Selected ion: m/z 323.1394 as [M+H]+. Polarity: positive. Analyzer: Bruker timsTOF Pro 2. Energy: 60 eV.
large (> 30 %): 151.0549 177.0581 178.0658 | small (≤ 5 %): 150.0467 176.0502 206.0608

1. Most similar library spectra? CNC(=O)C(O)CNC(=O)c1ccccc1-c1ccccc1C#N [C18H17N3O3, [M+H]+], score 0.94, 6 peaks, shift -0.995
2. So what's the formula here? C19H18N2O3
3. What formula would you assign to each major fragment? 178.0658 C13H8N+; 177.0581 C13H7N+; 151.0549 C12H7+
4. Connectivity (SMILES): N#Cc1ccccc1-c1ccccc1C(=O)NCC1COCCO1
5. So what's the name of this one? 2'-cyano-N-[(1,4-dioxan-2-yl)methyl]-[1,1'-biphenyl]-2-carboxamide
